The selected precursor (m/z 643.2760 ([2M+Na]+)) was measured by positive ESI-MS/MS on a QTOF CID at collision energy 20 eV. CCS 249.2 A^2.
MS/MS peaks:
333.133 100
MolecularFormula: C17H18N4O2. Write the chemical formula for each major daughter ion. 333.133 C17H18N4NaO2+.
